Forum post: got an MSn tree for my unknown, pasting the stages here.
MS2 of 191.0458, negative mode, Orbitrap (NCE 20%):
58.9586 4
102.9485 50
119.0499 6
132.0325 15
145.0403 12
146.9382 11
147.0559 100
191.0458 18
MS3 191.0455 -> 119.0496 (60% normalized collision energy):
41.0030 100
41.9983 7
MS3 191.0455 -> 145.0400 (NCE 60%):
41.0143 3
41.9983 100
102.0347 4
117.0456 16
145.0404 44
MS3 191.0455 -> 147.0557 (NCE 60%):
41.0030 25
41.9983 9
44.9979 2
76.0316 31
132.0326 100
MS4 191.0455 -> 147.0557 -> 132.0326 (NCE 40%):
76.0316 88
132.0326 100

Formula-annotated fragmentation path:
C9H7N2O3- -(CH2O2)-> C8H5N2O-
C9H7N2O3- -(CO2)-> C8H7N2O- -(CH3)-> C7H4N2O-
Q: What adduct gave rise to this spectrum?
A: [M-H]-
Q: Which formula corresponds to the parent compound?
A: C9H8N2O3
Q: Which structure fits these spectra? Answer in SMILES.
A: O=C(O)Cn1[nH]c2ccccc2c1=O
